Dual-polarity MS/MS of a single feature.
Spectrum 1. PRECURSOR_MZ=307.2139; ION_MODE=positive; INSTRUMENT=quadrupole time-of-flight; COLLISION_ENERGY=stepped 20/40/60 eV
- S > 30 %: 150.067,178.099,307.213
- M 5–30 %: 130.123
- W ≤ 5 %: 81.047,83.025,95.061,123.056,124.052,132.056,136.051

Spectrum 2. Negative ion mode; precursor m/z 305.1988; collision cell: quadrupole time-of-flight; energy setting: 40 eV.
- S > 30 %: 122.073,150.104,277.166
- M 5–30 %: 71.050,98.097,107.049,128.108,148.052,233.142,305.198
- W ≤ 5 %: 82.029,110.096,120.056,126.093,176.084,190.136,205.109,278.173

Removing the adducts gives 306.2066 from 307.2139 as [M+H]+; 306.2061 from 305.1988 as [M-H]-.
{"formula": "C16H26N4O2", "fragments": "from the [M-H]- precursor, 277.166 C14H21N4O2-, 150.104 C8H12N3-, 148.052 C7H6N3O-, 122.073 C6H8N3-, 98.097 C6H12N-", "smiles": "CCC1(C)CN(C(=O)Nc2cc(C3CCC3)nn2C)CCO1"}
